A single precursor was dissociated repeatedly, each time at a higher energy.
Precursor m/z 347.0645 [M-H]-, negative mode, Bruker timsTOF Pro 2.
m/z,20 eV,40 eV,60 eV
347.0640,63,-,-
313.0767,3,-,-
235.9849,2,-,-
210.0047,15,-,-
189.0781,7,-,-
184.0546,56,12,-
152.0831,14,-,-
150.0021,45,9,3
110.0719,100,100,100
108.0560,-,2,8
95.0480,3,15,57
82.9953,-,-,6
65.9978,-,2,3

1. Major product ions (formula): 210.0047 C9H8NOS2-; 184.0546 C7H10N3OS-; 152.0831 C7H10N3O-; 150.0021 C7H4NOS-; 110.0719 C5H8N3-
2. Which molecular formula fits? C15H16N4O2S2
3. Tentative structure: Cc1cc(NC(=O)CSCc2cc(-c3cccs3)on2)n(C)n1
4. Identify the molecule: N-(1,3-dimethyl-1H-pyrazol-5-yl)-2-({[5-(thiophen-2-yl)-1,2-oxazol-3-yl]methyl}sulfanyl)acetamide
